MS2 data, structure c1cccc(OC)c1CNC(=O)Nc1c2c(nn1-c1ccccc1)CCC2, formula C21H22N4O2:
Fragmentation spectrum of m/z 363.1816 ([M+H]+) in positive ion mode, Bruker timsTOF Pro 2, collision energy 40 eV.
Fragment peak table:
93.058: 14 = C6H7N+
132.069: 57 = C8H8N2+
143.074: 11
157.077: 8 = C10H9N2+
173.108: 13
183.092: 57 = C12H11N2+
200.119: 100 = C12H14N3+
226.098: 64 = C13H12N3O+
